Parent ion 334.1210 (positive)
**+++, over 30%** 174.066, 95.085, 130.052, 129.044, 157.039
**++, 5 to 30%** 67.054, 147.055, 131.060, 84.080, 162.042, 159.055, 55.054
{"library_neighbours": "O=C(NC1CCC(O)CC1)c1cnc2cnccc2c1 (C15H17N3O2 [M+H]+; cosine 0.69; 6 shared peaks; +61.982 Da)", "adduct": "[M+H]+", "formula": "C16H19N3O3S", "fragments": "174.066 C9H8N3O+; 157.039 C9H5N2O+; 130.052 C8H6N2+; 129.044 C8H5N2+; 95.085 C7H11+", "smiles": "n1ccc(C(=O)NC2CCS(=O)(=O)C(C)(C)C2)c2cnccc12", "instrument": "Orbitrap ID-X", "collision_energy": "NCE 60%"}
